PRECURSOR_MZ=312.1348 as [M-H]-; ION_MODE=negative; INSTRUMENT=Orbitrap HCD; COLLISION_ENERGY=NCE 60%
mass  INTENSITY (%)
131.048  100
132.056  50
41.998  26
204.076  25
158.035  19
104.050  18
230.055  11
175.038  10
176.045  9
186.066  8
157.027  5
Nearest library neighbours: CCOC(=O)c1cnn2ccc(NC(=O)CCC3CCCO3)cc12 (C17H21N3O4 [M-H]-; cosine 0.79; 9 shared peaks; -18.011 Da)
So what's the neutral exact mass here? 313.1426
Which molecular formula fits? C17H19N3O3
Any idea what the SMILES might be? CCOC(=O)c1cnn2ccc(NC(=O)C3CC=CCC3)cc12
